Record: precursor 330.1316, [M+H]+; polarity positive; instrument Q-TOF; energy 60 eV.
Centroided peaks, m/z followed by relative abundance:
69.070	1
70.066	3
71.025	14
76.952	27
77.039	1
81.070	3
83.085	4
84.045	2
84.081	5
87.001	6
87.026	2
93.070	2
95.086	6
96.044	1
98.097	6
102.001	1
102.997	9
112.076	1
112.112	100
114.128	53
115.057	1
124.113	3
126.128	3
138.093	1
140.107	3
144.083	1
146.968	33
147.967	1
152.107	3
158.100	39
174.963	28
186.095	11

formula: C14H23N3O2S2
smiles: CC(C)Oc1nnc(SCC(=O)N2CCCCCCC2)s1
name: 1-(azocan-1-yl)-2-{[5-(propan-2-yloxy)-1,3,4-thiadiazol-2-yl]sulfanyl}ethan-1-one
